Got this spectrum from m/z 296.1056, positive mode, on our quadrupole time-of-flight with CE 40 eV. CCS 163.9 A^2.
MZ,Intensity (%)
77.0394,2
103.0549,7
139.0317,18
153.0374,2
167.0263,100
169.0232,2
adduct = [M+H]+
candidate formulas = C11H19FNO5P (-0.6 ppm), C15H18ClNO3 (+2.7 ppm), C13H14F5NO (-4.2 ppm); 36 CHNOPSFCl formulas within 10 ppm
formula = C15H18ClNO3
fragments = 167.0263 C9H8ClO+; 139.0317 C8H8Cl+; 103.0549 C8H7+
smiles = Cc1cc(Cl)c(C(=O)N2CCCC2CC(=O)O)cc1C
